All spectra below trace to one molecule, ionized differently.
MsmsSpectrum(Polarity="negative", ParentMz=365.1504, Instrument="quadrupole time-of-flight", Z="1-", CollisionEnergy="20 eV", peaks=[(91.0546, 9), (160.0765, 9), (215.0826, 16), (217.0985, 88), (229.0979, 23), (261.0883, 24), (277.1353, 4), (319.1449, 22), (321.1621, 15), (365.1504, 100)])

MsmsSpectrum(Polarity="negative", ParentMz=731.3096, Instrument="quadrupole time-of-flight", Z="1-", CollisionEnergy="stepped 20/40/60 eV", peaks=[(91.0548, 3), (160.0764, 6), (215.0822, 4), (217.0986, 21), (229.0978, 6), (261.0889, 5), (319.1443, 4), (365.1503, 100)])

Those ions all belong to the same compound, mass 366.1577 from 365.1504 as [M-H]-, 366.1584 from 731.3096 as [2M-H]-.
- Formula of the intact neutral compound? C21H22N2O4
- Assigned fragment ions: from the [M-H]- precursor, 319.1449 C20H19N2O2-, 261.0883 C13H13N2O4-, 229.0979 C13H13N2O2-, 217.0985 C12H13N2O2-, 215.0826 C12H11N2O2-
- What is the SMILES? OC(=O)CN(CCc1ccccc1)C(=O)c1ccc2c(c1)CCN2C(C)=O
